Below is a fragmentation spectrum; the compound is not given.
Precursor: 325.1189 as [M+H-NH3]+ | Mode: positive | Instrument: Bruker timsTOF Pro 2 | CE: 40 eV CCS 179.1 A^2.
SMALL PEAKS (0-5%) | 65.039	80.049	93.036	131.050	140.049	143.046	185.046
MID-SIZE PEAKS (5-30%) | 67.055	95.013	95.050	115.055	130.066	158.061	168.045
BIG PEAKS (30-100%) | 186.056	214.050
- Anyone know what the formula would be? C18H19N3O4
- SMILES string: c1c(NC(=O)c2ccco2)cccc1C(=O)NC(CC(N)=O)C1CC1
